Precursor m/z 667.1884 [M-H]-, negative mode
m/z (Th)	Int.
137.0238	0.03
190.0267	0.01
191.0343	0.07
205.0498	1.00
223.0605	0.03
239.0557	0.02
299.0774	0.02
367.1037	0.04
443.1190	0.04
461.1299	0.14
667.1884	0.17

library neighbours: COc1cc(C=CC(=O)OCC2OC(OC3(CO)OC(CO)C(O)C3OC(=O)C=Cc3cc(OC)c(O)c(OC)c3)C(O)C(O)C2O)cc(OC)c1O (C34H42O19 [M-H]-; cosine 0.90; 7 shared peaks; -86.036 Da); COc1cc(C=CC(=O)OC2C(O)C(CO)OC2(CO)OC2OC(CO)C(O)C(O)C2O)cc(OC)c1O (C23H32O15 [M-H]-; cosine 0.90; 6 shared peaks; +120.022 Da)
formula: C30H36O17
fragments: 461.1299 C19H25O13-; 205.0498 C11H9O4-; 191.0343 C10H7O4-
class: Phenylpropanoids and polyketides / Cinnamic acids and derivatives
np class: Shikimates and Phenylpropanoids > Phenylpropanoids (C6-C3)
name: Tenuifoliside B
smiles: COc1cc(C=CC(=O)OC2C(O)C(CO)OC2(CO)OC2OC(COC(=O)c3ccc(O)cc3)C(O)C(O)C2O)cc(OC)c1O
instrument: Orbitrap ID-X
collision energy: 20% (normalized)
